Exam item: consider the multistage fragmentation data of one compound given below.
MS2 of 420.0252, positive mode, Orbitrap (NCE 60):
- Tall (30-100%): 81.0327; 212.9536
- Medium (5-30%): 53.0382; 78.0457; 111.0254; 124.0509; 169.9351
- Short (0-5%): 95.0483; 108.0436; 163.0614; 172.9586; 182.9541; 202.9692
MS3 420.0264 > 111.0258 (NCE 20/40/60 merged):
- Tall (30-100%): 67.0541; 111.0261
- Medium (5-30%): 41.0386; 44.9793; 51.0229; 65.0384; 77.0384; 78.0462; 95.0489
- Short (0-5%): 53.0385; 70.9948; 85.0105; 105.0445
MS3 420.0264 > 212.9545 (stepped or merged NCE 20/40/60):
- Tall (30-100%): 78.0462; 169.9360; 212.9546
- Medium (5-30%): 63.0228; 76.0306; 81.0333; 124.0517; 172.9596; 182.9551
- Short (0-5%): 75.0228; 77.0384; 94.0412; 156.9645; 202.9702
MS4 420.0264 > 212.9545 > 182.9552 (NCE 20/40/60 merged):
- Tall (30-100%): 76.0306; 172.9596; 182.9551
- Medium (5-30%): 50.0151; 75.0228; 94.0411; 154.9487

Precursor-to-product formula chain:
C19H19BrNO3S+ -(C13H12BrNO3)-> C6H7S+
C19H19BrNO3S+ -(C11H13NOS)-> C8H6BrO2+
Adduct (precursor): [M+H]+
Suggest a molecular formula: C19H18BrNO3S
Connectivity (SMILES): COc1ccc(Br)c(C(=O)N(CCc2cccs2)Cc2ccoc2)c1
